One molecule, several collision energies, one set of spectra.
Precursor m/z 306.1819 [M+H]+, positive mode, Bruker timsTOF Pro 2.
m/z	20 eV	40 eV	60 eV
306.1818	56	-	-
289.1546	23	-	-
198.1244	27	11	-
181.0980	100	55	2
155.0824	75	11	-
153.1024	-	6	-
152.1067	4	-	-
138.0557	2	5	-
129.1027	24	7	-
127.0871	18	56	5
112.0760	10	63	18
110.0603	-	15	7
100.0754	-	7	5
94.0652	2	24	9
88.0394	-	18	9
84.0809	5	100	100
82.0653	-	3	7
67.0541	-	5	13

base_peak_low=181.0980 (C9H13N2O2+); base_peak_high=84.0809 (C5H10N+)
Q: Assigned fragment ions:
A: 289.1546 C16H21N2O3+, 198.1244 C9H16N3O2+, 181.0980 C9H13N2O2+, 155.0824 C7H11N2O2+, 129.1027 C6H13N2O+, 127.0871 C6H11N2O+, 112.0760 C6H10NO+, 110.0603 C6H8NO+
Q: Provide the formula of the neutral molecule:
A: C16H23N3O3
Q: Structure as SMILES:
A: Cc1cccc(OCCNC(=O)N2CCCC(C(N)=O)C2)c1
